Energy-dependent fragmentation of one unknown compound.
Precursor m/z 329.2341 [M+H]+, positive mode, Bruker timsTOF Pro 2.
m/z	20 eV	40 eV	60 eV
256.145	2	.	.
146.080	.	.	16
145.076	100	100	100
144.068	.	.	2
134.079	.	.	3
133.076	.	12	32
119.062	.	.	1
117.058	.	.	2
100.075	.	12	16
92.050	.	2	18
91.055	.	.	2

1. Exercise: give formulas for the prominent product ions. 145.076 C9H9N2+, 133.076 C8H9N2+, 100.075 C5H10NO+, 92.050 C6H6N+
2. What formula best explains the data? C19H28N4O
3. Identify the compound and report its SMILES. c1(CN2CCCC(CN3CCOCC3)C2)cnc2cc(C)ccn12
4. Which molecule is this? 4-{[1-({7-methylimidazo[1,2-a]pyridin-3-yl}methyl)piperidin-3-yl]methyl}morpholine
